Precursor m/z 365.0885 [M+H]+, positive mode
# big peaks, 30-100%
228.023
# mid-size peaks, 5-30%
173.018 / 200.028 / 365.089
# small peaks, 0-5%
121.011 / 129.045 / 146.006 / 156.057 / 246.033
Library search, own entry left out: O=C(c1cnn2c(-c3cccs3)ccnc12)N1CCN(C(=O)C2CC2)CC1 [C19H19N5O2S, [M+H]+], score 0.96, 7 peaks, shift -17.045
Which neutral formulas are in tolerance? C16H14F2N4O2S (+1.8 ppm), C11H9FN10O4 (+5.5 ppm), C18H15ClF2N2O2 (+6.1 ppm); 143 CHNOPSFCl formulas within 10 ppm
What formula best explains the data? C16H14F2N4O2S
Notes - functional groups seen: amide; pyrrolidine; thiophene; pyrazole; pyrimidine
Structure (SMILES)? O=C(c1cnn2c(-c3cccs3)ccnc12)N1CCC(OC(F)F)C1
Instrument: Bruker timsTOF Pro 2
Collision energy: 20/40/60 eV combined
Collision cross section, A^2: 178.2
